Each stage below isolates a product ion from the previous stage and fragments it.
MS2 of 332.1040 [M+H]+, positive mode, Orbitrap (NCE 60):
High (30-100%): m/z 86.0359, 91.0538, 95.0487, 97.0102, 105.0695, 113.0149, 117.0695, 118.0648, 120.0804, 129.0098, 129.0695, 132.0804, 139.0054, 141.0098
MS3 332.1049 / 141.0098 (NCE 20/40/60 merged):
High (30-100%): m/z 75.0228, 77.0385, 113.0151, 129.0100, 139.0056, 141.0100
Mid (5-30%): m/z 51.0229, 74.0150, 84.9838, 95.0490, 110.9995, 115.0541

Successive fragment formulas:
C18H19ClNO3+, minus C11H13NO2 gives C7H6ClO+
Question: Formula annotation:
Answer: C18H18ClNO3
Question: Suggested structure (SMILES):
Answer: O=C(COc1ccc(Cl)cc1)N1CCOC(c2ccccc2)C1
